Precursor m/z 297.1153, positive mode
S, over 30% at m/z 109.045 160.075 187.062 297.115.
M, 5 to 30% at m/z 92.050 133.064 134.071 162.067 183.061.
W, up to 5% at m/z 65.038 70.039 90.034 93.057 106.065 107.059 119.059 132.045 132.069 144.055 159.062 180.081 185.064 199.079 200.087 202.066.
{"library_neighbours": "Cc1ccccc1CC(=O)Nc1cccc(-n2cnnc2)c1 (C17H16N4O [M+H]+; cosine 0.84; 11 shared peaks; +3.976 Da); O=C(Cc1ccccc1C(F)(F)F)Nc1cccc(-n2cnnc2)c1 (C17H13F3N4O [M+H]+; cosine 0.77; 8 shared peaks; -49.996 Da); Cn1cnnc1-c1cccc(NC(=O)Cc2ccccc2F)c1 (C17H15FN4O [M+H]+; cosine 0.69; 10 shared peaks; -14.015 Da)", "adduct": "[M+H]+", "neutral_mass": "296.1073", "formula": "C16H13FN4O", "smiles": "C(=O)(Cc1cccc(F)c1)Nc1cccc(-n2cnnc2)c1", "instrument": "Bruker timsTOF Pro 2", "collision_energy": "40 eV", "ccs": "178.1"}
